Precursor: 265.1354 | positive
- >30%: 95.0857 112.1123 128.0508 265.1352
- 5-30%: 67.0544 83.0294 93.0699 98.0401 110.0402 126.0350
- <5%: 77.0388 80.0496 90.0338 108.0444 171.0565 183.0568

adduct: [M+H]+
candidate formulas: C14H17FN2O2 (+2.7 ppm), C13H22ClFO2 (-4.2 ppm), C14H20N2OS (-5.7 ppm), C17H16N2O (+7.0 ppm), C9H17F5N2O (+7.6 ppm); 13 CHNOPSFCl formulas within 10 ppm
formula: C14H17FN2O2
diagnostic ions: 77.0388 = phenyl
smiles: o1c(NCC2(O)CCCCC2)nc2c(F)cccc12
instrument: Bruker timsTOF Pro 2
collision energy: stepped 20/40/60 eV
ccs: 160.1
